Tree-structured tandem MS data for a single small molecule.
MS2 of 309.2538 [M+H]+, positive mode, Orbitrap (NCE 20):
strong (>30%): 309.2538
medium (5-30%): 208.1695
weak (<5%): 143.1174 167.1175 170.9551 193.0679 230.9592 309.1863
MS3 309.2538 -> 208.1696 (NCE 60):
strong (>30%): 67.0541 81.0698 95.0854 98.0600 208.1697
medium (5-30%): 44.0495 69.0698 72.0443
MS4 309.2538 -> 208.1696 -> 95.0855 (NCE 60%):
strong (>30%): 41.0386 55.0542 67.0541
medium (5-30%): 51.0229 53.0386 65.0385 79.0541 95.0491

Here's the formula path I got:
C18H33N2O2+ -(C5H11NO)-> C13H22NO+ -(C6H11NO)-> C7H11+
Elemental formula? C18H32N2O2. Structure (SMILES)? O=C(NCCN1CCC(O)CC1)C1CCCC2CCCCC21.
